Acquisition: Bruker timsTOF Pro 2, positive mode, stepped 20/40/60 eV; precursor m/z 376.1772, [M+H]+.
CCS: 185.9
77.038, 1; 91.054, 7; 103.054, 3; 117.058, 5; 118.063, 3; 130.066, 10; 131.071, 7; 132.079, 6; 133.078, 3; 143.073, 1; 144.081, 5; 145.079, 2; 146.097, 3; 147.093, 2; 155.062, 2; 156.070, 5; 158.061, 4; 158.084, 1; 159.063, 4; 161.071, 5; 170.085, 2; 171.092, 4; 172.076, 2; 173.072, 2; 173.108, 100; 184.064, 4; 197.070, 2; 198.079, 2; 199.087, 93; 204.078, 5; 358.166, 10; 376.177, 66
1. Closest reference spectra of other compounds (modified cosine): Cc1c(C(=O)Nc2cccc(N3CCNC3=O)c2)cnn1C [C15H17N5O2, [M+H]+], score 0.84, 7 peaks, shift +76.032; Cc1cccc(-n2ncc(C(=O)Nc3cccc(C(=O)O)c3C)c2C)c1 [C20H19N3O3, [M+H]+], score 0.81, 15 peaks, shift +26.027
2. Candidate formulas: C21H21N5O2 (+1.1 ppm), C12H30ClN5O4S (-2.1 ppm), C14H30FNO7S (-7.4 ppm); 71 CHNOPSFCl formulas within 10 ppm
3. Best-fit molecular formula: C21H21N5O2
4. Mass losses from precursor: H2O (water) to 358.166
5. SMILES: Cc1cccc(-n2ncc(C(=O)Nc3cccc(N4CCNC4=O)c3)c2C)c1
